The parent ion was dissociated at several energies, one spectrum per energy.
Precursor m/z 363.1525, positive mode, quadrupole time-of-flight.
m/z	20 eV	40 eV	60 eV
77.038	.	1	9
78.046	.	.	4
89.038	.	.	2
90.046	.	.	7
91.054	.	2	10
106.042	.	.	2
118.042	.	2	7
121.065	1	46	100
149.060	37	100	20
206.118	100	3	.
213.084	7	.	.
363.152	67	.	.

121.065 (C8H9O+) becomes the base peak at high energy, while 206.118 (C12H16NO2+) holds that role at low energy.
Q: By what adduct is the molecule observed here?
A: [M+H]+
Q: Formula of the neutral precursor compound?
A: C19H20F2N2O3
Q: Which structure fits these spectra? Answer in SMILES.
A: C(C(=O)Nc1c(F)cccc1F)N(CC)Cc1ccc(C(=O)OC)cc1
Q: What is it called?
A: methyl 4-[({[(2,6-difluorophenyl)carbamoyl]methyl}(ethyl)amino)methyl]benzoate
